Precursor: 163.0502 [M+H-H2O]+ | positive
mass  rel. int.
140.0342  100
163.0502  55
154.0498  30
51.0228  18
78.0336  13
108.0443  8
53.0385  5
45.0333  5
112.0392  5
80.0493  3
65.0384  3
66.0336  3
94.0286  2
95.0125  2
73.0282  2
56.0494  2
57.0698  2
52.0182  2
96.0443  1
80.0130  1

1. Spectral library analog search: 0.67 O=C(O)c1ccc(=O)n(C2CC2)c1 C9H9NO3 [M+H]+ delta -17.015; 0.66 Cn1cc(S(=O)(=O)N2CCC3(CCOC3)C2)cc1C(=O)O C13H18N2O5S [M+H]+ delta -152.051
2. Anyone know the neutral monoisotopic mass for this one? 180.0535
3. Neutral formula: C8H8N2O3
4. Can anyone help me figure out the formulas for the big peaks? 108.0443 C6H6NO+, 80.0493 C5H6N+, 78.0336 C5H4N+
5. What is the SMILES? CNC(=O)c1ccc(C(=O)O)cn1
6. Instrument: Orbitrap ID-X, MSn scans merged into one pseudo-MS2
7. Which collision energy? NCE 20/30/40/60 merged
